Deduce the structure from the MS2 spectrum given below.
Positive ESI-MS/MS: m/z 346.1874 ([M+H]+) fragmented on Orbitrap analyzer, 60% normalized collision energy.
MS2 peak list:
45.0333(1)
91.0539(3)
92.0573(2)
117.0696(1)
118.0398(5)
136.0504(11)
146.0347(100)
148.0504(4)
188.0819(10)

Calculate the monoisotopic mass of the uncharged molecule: 345.1801
Molecular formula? C17H23N5O3
Predicted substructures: amide, methoxy, pyridine, piperazine, pyrazole
What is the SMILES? n1cc(C(=O)N2CCN(C(=O)COC)CC2)cc2cnn(C(C)C)c12
